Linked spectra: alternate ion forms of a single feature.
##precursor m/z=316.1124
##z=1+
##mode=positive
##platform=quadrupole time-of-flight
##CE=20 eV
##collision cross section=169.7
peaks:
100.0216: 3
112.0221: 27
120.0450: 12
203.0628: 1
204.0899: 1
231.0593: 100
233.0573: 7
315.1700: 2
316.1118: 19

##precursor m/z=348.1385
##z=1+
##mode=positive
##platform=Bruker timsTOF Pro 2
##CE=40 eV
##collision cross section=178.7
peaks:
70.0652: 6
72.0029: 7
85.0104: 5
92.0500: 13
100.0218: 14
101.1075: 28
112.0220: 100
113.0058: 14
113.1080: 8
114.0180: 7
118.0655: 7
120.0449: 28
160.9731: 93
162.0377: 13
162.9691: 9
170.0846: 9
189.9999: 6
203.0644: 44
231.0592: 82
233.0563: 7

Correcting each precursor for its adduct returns 347.1313 from 316.1124 as [M+H-CH3OH]+; 347.1312 from 348.1385 as [M+H]+.
Formula: C17H21N3O3S
Fragments: from the [M+H]+ precursor, 231.0592 C12H11N2OS+, 203.0644 C11H11N2S+, 120.0449 C7H6NO+, 112.0220 C5H6NS+, 100.0218 C4H6NS+
Smiles: COC1CN(C(=O)c2cccc(NCc3nc(C)cs3)c2)CCO1
